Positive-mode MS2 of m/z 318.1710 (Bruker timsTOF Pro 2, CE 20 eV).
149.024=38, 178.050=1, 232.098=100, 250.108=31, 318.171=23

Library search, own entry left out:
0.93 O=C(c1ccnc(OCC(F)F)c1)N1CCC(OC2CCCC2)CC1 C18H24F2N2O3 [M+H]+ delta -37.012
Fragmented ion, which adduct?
[M+H]+
Formulas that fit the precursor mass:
C19H19N5 (-1.0 ppm), C16H28FNS2 (-3.1 ppm), C18H23NO4 (+3.2 ppm); 26 CHNOPSFCl formulas within 10 ppm
So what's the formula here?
C18H23NO4
Which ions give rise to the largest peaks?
250.108 C13H16NO4+; 232.098 C13H14NO3+; 149.024 C8H5O3+
How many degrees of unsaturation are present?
8
Tentative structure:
O=C(O)c1cccc(C(=O)N2CCC(OC3CCCC3)CC2)c1
